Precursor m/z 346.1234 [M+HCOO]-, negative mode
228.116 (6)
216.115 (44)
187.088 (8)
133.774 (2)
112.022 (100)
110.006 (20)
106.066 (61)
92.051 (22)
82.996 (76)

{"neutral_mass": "301.1249", "candidate_formulas": "C16H19N3OS (+1.0 ppm), C13H20FN3O2S (-2.8 ppm), C11H19F4N3S (+5.4 ppm), C17H20NO2P (+6.7 ppm), C8H15F4N7O (-7.4 ppm); 32 CHNOPSFCl formulas within 10 ppm", "formula": "C16H19N3OS", "smiles": "O=C(NCc1cccs1)NC1CCN(c2ccccc2)C1", "instrument": "Bruker timsTOF Pro 2", "collision_energy": "40 eV", "ccs": "256.4"}
